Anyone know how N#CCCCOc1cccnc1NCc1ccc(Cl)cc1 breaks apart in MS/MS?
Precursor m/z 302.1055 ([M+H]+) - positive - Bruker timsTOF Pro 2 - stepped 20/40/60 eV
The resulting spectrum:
mz[125.0158]=1.00 C7H6Cl+; mz[302.1063]=0.37 C16H17ClN3O+; mz[89.0390]=0.12 C7H5+; mz[99.0001]=0.05; mz[190.0982]=0.02 C10H12N3O+
Collision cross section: 169.2
